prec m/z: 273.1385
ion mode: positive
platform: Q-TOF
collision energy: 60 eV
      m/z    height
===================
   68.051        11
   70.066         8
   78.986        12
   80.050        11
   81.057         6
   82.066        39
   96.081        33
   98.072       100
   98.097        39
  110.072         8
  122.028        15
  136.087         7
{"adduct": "[M+H]+", "formula": "C11H20N4O2S", "groups": "sulfonamide; piperidine", "smiles": "Cc1nc(C)n(CC2CCCN(S(C)(=O)=O)C2)n1"}
